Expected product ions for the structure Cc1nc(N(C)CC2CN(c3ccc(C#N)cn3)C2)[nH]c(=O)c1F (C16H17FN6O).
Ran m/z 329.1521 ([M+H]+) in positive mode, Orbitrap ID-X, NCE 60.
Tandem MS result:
high (above 30% of base peak): 114.0348 / 132.0555 [C7H6N3+] / 170.0723 [C7H9FN3O+] / 172.0868 [C10H10N3+]. mid (5-30%): 127.0301 [C5H4FN2O+] / 141.0458 [C6H6FN2O+] / 153.0458 [C7H6FN2O+] / 210.1037 [C10H13FN3O+]. low (below 5%): 44.0495 [C2H6N+] / 86.0399 / 105.0446 [C6H5N2+] / 121.0395 [C6H5N2O+] / 128.0503 / 144.0559 [C8H6N3+] / 154.0661 / 156.0565 [C6H7FN3O+] / 157.0637 / 158.0722 [C6H9FN3O+].
